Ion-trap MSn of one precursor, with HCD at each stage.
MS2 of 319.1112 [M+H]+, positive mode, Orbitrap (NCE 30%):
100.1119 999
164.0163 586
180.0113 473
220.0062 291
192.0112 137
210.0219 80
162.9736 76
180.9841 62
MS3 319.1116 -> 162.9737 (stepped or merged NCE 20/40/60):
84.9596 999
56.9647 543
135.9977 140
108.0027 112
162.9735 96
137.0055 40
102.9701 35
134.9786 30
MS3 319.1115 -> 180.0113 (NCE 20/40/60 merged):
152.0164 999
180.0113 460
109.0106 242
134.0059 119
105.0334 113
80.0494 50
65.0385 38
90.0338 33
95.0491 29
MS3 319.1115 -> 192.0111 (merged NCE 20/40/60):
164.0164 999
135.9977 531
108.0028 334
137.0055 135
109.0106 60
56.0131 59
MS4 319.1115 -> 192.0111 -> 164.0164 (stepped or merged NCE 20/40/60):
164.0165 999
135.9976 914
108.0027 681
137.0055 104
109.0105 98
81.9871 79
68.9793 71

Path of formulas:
C16H19N2O3S+ -(C8H13NO)-> C8H6NO2S+
C16H19N2O3S+ -(C7H13NO)-> C9H6NO2S+ -(CO)-> C8H6NOS+
Elemental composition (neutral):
C16H18N2O3S
In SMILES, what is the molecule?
C1(C)CCCCN1C(=O)Cn1c(=O)sc2ccccc2c1=O
